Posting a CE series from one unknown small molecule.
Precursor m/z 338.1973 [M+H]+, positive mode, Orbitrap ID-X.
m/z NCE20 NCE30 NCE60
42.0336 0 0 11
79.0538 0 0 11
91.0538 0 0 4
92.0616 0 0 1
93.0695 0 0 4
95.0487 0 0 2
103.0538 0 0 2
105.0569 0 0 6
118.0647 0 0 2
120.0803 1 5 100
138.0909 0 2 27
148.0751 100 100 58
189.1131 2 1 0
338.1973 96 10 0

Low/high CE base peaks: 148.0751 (C9H10NO+) / 120.0803 (C8H10N+).
Fragments: 148.0751 C9H10NO+, 120.0803 C8H10N+, 79.0538 C6H7+, 42.0336 C2H4N+
Formula: C19H23N5O
Smiles: CN(C)c1cccc(C(=O)N2CC3CN(c4ncccn4)CC3C2)c1
